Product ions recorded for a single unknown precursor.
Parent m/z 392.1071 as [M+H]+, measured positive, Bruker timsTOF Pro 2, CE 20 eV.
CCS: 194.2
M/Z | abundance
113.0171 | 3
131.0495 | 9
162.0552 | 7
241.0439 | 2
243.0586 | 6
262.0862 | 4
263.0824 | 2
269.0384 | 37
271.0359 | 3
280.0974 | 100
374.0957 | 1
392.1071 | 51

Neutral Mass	391.0991
Precursor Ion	C21H18N3O3S+
Fragments	280.0974 C17H14NO3+, 269.0384 C14H9N2O2S+, 243.0586 C13H11N2OS+, 162.0552 C9H8NO2+, 131.0495 C9H7O+
Formula	C21H17N3O3S
Rdbe	15
Groups	amide, phenol, thioether, benzene ring, furan, pyrimidine
Smiles	Cc1ccc(NC(=O)c2oc3ccccc3c2CSc2ncccn2)c(O)c1
Name	N-(2-hydroxy-4-methylphenyl)-3-[(pyrimidin-2-ylsulfanyl)methyl]-1-benzofuran-2-carboxamide
